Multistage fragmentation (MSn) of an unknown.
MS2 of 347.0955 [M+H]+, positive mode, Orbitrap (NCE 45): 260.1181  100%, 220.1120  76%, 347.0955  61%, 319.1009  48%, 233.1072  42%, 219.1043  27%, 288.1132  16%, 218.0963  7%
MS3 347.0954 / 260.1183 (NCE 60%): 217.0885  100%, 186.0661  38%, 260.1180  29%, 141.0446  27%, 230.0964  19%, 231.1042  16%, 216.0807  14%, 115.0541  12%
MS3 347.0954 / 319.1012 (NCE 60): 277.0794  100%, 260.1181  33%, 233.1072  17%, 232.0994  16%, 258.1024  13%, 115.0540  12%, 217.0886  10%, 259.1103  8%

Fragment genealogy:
C19H15N4OS+, minus CO gives C18H15N4S+
1. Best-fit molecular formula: C19H14N4OS
2. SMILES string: c1cccc2c(C(=O)Nc3nncs3)cc(-c3ccccc3C)nc12
